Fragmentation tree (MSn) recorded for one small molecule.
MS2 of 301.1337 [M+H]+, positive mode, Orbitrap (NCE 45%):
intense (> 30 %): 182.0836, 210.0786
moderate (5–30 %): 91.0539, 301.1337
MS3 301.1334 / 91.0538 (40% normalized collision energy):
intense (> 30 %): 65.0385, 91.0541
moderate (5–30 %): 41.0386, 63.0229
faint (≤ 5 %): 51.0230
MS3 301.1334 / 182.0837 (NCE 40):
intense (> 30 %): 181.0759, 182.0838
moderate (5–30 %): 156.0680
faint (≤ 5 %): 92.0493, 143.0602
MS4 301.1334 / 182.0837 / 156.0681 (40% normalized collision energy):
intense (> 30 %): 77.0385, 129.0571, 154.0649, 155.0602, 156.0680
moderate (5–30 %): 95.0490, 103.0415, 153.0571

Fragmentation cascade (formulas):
C20H17N2O+, minus C13H10N2O gives C7H7+
C20H17N2O+, minus C8H7O gives C12H10N2+, minus C2H2 gives C10H8N2+
Determine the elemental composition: C20H16N2O. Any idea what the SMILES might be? c1ccc(COc2ccc(-c3nc4ccccc4[nH]3)cc2)cc1.
